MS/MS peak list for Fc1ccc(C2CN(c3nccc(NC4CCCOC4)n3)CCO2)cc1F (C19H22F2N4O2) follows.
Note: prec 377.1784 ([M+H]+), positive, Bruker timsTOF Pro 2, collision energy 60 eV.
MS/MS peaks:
* 93.045 12%
* 94.040 23% = C4H4N3+
* 95.061 19%
* 111.067 11%
* 127.036 11% = C7H5F2+
* 135.067 62%
* 137.083 100%
* 149.083 12% = C7H9N4+
* 161.083 12%
* 164.031 15% = C9H4F2N+
* 180.060 11%
* 219.125 25%
* 222.085 10% = C11H10F2N3+
* 232.069 20% = C12H8F2N3+
* 247.081 41% = C12H9F2N4+
* 249.096 45% = C12H11F2N4+
* 261.095 12% = C13H11F2N4+
* 275.111 19% = C14H13F2N4+
* 287.111 13% = C15H13F2N4+
* 331.137 12% = C17H17F2N4O+
Collision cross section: 194.2
